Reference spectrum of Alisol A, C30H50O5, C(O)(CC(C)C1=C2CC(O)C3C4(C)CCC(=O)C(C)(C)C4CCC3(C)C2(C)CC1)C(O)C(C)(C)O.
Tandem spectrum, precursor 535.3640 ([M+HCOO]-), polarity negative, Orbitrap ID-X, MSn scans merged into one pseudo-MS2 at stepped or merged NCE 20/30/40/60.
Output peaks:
strong (>30%): m/z 44.9976 / 535.3641
medium (5-30%): m/z 73.0293 [C3H5O2-] / 339.2690 [C24H35O-] / 471.3477 [C30H47O4-] / 489.3577 [C30H49O5-]
weak (<5%): m/z 59.0137 [C2H3O2-] / 377.2851 [C27H37O-]
